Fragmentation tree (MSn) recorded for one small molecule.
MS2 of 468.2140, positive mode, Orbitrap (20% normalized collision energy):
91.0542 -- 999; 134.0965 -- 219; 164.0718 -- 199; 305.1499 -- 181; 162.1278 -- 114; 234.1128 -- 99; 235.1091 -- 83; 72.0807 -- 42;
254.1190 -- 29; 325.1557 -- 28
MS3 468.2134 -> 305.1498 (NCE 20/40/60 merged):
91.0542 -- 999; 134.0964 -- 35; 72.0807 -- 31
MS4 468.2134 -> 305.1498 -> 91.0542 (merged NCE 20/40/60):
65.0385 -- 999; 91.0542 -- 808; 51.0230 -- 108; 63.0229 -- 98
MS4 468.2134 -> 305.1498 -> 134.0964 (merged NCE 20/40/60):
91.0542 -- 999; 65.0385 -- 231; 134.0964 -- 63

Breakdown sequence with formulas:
C22H31FN3O7+ -(C6H10FNO3)-> C16H21N2O4+ -(C9H14N2O4)-> C7H7+
adduct: [M+H]+
formula: C22H30FN3O7
smiles: COC(=O)CC(NC(=O)C(C)NC(=O)C(NC(=O)OCc1ccccc1)C(C)C)C(=O)CF
